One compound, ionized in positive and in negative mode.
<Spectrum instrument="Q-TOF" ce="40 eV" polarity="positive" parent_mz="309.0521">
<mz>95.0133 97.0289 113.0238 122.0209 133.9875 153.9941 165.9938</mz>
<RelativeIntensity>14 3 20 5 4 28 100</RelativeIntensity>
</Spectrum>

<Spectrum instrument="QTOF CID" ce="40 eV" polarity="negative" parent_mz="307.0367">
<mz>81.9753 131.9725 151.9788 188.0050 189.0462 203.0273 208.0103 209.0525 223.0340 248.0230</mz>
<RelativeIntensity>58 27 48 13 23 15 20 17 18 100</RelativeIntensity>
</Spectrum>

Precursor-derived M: 308.0448 from 309.0521 as [M+H]+; 308.0440 from 307.0367 as [M-H]-.
Formula	C11H11F3N2O3S
Fragments	from the [M+H]+ precursor, 133.9875 C4H2F2NS+; 113.0238 C5H5O3+; 97.0289 C5H5O2+
Smiles	CN(Cc1nc(C(F)(F)F)cs1)C(=O)C1(C(=O)O)CC1
Name	1-[methyl({[4-(trifluoromethyl)-1,3-thiazol-2-yl]methyl})carbamoyl]cyclopropane-1-carboxylic acid
